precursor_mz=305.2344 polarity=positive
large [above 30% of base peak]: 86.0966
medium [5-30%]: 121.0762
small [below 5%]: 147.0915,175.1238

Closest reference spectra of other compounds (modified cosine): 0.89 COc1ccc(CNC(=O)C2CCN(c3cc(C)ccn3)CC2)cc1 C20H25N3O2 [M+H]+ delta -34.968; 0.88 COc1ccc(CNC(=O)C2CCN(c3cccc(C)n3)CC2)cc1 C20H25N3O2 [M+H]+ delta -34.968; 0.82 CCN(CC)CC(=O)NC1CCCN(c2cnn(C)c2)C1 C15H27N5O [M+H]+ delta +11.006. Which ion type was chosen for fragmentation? [M+H]+. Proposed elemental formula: C17H28N4O. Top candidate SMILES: CCN(CC)CC(=O)NC1CCN(c2ccc(C)cn2)CC1. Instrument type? Bruker timsTOF Pro 2. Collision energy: 40 eV. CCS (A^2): 177.6.
